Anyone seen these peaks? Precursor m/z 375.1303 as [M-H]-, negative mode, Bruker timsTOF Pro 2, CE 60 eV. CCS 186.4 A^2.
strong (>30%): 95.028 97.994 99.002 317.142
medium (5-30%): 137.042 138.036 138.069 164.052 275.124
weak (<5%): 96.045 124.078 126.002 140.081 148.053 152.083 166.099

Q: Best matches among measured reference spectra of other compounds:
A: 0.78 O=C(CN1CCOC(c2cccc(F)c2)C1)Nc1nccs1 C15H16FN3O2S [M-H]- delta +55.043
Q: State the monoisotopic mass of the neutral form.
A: 376.1369
Q: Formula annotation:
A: C18H21FN4O2S
Q: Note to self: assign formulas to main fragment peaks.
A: 164.052 C9H7FNO-, 138.036 C7H5FNO-, 99.002 C3H3N2S-, 97.994 C3H2N2S-, 96.045 C5H6NO-
Q: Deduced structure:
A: c1cc(F)ccc1C(=O)N1CCCN(C(C)C(=O)Nc2nccs2)CC1
